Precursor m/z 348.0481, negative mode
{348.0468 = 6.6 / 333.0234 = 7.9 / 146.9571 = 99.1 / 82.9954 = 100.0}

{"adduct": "[M-H]-", "neutral_mass": "349.0555", "candidate_formulas": "C15H15N3O3S2 (-0.3 ppm), C10H18F2NO6PS (-1.9 ppm), C10H16ClN7OS2 (+2.1 ppm), C17H16ClNO3S (+4.1 ppm), C10H16ClF3N3O3P (-4.6 ppm); 55 CHNOPSFCl formulas within 5 ppm", "formula": "C15H15N3O3S2", "fragments": "333.0234 C14H11N3O3S2-", "groups": "sulfonamide; benzene ring; thiophene; pyrazole", "smiles": "Cc1c(NS(=O)(=O)c2cccs2)c(=O)n(-c2ccccc2)n1C", "instrument": "Orbitrap ID-X", "collision_energy": "NCE 20/30/60 merged"}
